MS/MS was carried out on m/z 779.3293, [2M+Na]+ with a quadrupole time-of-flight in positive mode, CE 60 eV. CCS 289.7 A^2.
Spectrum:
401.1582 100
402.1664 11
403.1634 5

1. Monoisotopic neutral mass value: 378.1692
2. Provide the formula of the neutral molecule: C21H22N4O3
3. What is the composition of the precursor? C42H44N8NaO6+
4. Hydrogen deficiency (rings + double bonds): 13
